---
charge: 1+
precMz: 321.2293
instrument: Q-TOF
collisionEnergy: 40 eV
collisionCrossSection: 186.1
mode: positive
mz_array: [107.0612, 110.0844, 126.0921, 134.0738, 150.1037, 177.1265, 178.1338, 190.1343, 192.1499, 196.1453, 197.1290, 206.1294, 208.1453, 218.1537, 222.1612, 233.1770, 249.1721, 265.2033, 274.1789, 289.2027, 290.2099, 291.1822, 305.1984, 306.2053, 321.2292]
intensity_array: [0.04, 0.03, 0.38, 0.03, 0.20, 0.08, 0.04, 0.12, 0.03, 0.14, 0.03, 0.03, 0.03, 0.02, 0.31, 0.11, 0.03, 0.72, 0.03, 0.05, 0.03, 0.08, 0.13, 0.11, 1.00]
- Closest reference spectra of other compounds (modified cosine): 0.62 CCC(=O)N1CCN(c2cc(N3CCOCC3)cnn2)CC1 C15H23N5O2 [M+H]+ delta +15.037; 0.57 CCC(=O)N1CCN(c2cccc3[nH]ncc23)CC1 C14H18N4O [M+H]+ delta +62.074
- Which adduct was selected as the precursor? [M+H]+
- Which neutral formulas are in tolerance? C17H28N4O2 (+2.5 ppm), C14H32N4O2S (-8.0 ppm), C12H26F2N8 (-8.8 ppm); 11 CHNOPSFCl formulas within 10 ppm
- Which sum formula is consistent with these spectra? C17H28N4O2
- Major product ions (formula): 305.1984 C16H25N4O2+, 265.2033 C14H25N4O+, 233.1770 C13H21N4+, 222.1612 C12H20N3O+, 196.1453 C10H18N3O+, 190.1343 C11H16N3+, 150.1037 C8H12N3+, 126.0921 C7H12NO+
- Which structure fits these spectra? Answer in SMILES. CCC(=O)N1CCN(c2cc(COC)nc(C(C)(C)C)n2)CC1
